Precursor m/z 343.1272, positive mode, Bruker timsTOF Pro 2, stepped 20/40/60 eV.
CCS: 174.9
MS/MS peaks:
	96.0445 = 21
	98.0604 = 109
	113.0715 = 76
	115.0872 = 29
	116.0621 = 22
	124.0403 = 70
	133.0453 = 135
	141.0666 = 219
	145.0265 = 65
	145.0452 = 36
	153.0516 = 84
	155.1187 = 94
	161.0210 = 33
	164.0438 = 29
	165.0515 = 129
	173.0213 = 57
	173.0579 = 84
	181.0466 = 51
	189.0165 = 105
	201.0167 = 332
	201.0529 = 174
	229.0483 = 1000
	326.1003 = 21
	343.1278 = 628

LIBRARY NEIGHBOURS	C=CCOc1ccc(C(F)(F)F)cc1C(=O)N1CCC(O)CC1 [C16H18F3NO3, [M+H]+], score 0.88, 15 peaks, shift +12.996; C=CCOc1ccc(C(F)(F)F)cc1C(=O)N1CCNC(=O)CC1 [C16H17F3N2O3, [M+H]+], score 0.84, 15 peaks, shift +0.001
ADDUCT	[M+H]+
CANDIDATE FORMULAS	C18H21ClF2O2 (+0.3 ppm), C7H19F4N6O3P (+2.0 ppm), C16H17F3N2O3 (+2.3 ppm), C9H20F2N8S2 (-6.2 ppm); 76 CHNOPSFCl formulas within 10 ppm
FORMULA	C16H17F3N2O3
RDBE	8
GROUPS	amide, benzene ring, pyrrolidine, trifluoromethyl
SMILES	C=CCOc1ccc(C(F)(F)F)cc1C(=O)N1CCC(C(N)=O)C1
